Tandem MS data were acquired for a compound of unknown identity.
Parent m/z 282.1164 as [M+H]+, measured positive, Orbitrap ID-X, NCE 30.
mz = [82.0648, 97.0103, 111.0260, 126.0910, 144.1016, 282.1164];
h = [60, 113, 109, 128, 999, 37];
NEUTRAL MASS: 281.1086
PRECURSOR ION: C14H20NO3S+
FRAGMENTS: 144.1016 C7H14NO2+, 126.0910 C7H12NO+, 111.0260 C6H7S+, 97.0103 C5H5S+, 82.0648 C5H8N+
FORMULA: C14H19NO3S
RDBE: 6
GROUPS: carboxylic acid, amide, piperidine, thiophene
SMILES: O=C(O)CC1CCN(C(=O)CCc2ccsc2)CC1
